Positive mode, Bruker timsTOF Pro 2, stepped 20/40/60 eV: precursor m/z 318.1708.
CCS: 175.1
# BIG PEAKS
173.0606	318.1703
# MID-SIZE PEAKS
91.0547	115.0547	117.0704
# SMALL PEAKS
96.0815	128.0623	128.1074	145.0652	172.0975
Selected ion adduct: [M+H]+. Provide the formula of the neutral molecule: C18H23NO4. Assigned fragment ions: 173.0606 C11H9O2+; 117.0704 C9H9+; 115.0547 C9H7+. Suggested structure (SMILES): COCC1(CO)CCN(C(=O)c2oc3c(C)cccc3c2C)C1.
